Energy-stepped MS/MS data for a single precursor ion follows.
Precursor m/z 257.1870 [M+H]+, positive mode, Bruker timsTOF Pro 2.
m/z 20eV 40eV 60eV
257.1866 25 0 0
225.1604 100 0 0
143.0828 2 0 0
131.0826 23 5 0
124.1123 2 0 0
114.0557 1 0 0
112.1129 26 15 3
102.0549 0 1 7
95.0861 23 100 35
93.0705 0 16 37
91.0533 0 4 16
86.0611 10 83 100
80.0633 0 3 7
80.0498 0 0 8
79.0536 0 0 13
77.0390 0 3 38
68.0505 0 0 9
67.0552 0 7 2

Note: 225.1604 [C12H21N2O2+] is the top peak at low CE, replaced by 86.0611 [C4H8NO+] once the energy is high.
Fragment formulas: 225.1604 C12H21N2O2+, 131.0826 C5H11N2O2+, 112.1129 C7H14N+, 95.0861 C7H11+, 93.0705 C7H9+, 91.0533 C7H7+, 86.0611 C4H8NO+, 79.0536 C6H7+. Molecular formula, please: C13H24N2O3. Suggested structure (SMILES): COC1(C)CC(NC(=O)C2CNCCO2)C1(C)C. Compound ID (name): N-(3-methoxy-2,2,3-trimethylcyclobutyl)morpholine-2-carboxamide.
